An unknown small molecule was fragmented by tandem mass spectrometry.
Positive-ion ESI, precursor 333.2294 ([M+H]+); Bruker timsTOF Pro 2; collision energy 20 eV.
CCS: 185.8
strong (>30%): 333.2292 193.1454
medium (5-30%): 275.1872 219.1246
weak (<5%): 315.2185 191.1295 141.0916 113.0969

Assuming [M+H]+, what neutral mass results? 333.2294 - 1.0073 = 332.2221 Da.
Formula: C18H28N4O2, +2.7 ppm, RDBE 7 (one of 14 candidates at 10 ppm).
Going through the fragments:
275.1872 C15H23N4O+, loss of C3H6O
219.1246 C11H15N4O+, loss of C7H14O
193.1454 C10H17N4+, loss of C8H12O2
141.0916 C8H13O2+, loss of C10H16N4
113.0969 C7H13O+, loss of C11H16N4O
Fragment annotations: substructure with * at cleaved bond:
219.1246 *C(=O)N1CCN(c2cc(C3CC3)n[nH]2)CC1
193.1454 *N1CCN(c2cc(C3CC3)n[nH]2)CC1
141.0916 *C(=O)C1CCCOC1CC
113.0969 *C1CCCOC1CC
Compound: CCC1OCCCC1C(=O)N1CCN(c2cc(C3CC3)n[nH]2)CC1; Formula: C18H28N4O2
